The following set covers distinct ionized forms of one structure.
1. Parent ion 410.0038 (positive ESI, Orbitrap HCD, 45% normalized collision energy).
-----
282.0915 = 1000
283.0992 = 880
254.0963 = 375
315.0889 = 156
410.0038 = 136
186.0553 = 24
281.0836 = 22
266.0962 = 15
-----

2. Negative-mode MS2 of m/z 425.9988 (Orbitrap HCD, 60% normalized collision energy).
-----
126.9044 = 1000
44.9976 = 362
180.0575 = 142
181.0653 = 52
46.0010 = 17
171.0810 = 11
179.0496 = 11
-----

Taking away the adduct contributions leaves 427.0071 from 410.0038 as [M+H-H2O]+; 427.0061 from 425.9988 as [M-H]-.
FORMULA: C20H14INO2
FRAGMENTS: from the [M-H]- precursor, 181.0653 C13H9O-; 180.0575 C13H8O-; 126.9044 I-
SMILES: O=C1c2ccccc2C(O)(c2ccccc2)N1c1ccc(I)cc1
